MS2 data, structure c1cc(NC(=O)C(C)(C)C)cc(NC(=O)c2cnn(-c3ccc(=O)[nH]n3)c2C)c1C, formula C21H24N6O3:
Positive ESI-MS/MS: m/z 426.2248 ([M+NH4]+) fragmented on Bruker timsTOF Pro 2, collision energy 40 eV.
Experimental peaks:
- 149.0726(11) (C8H9N2O+)
- 150.0752(10)
- 177.0780(89) (C8H9N4O+)
- 177.0895(14)
- 203.0567(100) (C9H7N4O2+)
- 233.1297(9) (C13H17N2O2+)
- 325.1424(32) (C16H17N6O2+)
- 325.1493(7)
